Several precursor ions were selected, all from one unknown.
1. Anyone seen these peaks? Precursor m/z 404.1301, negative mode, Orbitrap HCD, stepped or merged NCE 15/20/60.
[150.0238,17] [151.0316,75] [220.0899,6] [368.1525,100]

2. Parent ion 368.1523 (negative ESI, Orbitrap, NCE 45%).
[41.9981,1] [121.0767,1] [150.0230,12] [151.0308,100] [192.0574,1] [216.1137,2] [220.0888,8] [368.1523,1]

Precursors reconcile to 369.1607 from 404.1301 as [M+Cl]-; 369.1596 from 368.1523 as [M-H]-.
FORMULA	C19H20FN5O2
FRAGMENTS	from the [M+Cl]- precursor, 368.1525 C19H19FN5O2-; 151.0316 C7H4FN2O-
SMILES	O=C(c1n[nH]c2c1CCCC2)N1CCC(Nc2nc3c(F)cccc3o2)C1
